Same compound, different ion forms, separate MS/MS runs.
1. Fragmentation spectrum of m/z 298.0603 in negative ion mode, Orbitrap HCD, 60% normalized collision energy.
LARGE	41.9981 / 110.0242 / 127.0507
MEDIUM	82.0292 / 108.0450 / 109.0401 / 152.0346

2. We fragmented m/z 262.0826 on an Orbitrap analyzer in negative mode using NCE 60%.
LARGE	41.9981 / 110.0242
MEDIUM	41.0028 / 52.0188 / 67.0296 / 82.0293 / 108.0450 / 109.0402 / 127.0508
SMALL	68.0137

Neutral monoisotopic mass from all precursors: 263.0909 from 298.0603 as [M+Cl]-; 263.0899 from 262.0826 as [M-H]-.
MolecularFormula: C12H13N3O4. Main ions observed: from the [M+Cl]- precursor, 127.0507 C5H7N2O2-; 110.0242 C5H4NO2-; 109.0401 C5H5N2O-; 108.0450 C6H6NO-; 41.9981 CNO-. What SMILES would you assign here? O=C1CCC(NC(=O)c2conc2C2CC2)C(=O)N1.
